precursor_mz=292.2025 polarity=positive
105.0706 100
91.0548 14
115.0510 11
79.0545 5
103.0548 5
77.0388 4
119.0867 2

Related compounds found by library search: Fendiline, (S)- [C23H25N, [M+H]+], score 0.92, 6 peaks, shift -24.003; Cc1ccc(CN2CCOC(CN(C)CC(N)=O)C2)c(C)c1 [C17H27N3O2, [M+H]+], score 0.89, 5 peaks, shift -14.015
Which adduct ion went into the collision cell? [M+H]+
Candidate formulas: C16H25N3O2 (+1.9 ppm), C15H30ClNO2 (-4.4 ppm), C11H26ClN7 (+4.8 ppm), C9H22FN9O (+7.2 ppm); 8 CHNOPSFCl formulas within 10 ppm
Write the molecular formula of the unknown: C16H25N3O2
Which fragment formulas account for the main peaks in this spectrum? 115.0510 C4H7N2O2+; 105.0706 C8H9+; 79.0545 C6H7+
Proposed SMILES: CCC(NCC(=O)NC(=O)NC)C(C)(C)c1ccccc1
Instrument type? Bruker timsTOF Pro 2
CE: 40 eV
CCS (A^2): 171.4
